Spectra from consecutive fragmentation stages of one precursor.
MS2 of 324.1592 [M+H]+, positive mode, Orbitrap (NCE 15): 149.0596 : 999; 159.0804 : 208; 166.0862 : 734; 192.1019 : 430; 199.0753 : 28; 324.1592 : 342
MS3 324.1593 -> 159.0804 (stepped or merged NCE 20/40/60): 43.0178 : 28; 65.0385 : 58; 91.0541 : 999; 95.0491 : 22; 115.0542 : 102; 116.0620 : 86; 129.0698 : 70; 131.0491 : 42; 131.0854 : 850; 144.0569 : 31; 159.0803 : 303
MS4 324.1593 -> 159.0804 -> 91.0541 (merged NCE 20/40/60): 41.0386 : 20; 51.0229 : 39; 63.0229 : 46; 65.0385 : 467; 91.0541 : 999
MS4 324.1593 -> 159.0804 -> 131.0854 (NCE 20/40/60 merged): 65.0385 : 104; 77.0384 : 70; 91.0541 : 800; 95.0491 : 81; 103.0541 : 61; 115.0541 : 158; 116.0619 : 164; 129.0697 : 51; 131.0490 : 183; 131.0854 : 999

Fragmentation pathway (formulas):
C20H22NO3+ -(C9H11NO2)-> C11H11O+ -(C4H4O)-> C7H7+
C20H22NO3+ -(C9H11NO2)-> C11H11O+ -(CO)-> C10H11+
Question: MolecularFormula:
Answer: C20H21NO3
Question: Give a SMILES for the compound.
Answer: CCOc1ccccc1C(=O)NC(C)Cc1cc2ccccc2o1
Question: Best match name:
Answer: N-[1-(1-benzofuran-2-yl)propan-2-yl]-2-ethoxybenzamide
